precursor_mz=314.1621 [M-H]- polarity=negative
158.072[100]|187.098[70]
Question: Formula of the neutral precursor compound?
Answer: C16H21N5O2
Question: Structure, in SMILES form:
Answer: Cn1nccc1-c1ccc(CNC(=O)NC2CCOCC2)cn1
Question: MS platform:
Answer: Orbitrap ID-X
Question: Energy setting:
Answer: NCE 30
